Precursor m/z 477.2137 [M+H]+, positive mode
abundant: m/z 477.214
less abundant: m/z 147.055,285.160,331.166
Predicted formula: C26H28N4O5. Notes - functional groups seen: ester; lactam; alcohol; methoxy; secondary amine; benzene ring; pyrimidine. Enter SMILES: COC(=O)C(CC1(O)c2ccccc2N2C(=O)C(CC(C)C)NC21)n1cnc2ccccc2c1=O. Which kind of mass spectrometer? Orbitrap ID-X. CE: 20% (normalized).
